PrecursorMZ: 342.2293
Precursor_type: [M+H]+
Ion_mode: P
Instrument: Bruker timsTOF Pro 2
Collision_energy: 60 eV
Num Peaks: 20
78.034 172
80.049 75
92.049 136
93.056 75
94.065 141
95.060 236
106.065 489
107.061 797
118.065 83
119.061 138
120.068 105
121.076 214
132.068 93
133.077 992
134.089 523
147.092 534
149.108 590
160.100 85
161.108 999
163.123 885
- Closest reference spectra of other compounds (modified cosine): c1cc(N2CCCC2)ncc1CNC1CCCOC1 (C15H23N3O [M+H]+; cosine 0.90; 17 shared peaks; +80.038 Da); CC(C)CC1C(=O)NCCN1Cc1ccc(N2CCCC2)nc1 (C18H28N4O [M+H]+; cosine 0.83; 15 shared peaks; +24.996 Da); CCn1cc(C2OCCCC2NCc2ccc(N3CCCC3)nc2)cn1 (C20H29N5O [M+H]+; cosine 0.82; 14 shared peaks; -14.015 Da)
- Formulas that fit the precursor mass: C19H27N5O (+1.4 ppm), C18H31NO5 (+5.3 ppm), C16H33F2NO2S (+5.9 ppm), C13H32ClN5O3 (+7.8 ppm); 19 CHNOPSFCl formulas within 10 ppm
- What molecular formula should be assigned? C19H27N5O
- Determine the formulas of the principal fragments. 163.123 C10H15N2+, 161.108 C10H13N2+, 149.108 C9H13N2+, 147.092 C9H11N2+, 133.077 C8H9N2+, 107.061 C6H7N2+, 106.065 C7H8N+, 95.060 C5H7N2+
- Elucidated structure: Cn1cc(C2OCCCC2NCc2ccc(N3CCCC3)nc2)cn1
